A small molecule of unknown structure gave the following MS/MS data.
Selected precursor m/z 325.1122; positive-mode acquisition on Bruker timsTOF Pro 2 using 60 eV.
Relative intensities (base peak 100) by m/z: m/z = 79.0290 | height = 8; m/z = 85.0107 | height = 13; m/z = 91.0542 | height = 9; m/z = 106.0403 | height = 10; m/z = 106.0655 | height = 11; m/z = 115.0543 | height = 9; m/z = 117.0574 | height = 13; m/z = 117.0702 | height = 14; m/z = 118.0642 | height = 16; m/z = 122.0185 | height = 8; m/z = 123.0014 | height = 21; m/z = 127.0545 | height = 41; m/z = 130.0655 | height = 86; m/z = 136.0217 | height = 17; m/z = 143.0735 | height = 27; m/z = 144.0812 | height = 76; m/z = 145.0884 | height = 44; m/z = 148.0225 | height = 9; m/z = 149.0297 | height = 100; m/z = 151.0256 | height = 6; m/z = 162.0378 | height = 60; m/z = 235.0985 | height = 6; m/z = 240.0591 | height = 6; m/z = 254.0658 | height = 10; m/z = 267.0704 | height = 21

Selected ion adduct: [M+H]+
Mass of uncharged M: 324.1045
How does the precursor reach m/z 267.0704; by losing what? C3H6O
Top-ranked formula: C17H16N4OS
Groups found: amide, benzene ring, thiazole
Connectivity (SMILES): CCc1sc(-c2cnccn2)nc1-c1ccc(NC(C)=O)cc1
Compound: N-{4-[5-ethyl-2-(pyrazin-2-yl)-1,3-thiazol-4-yl]phenyl}acetamide
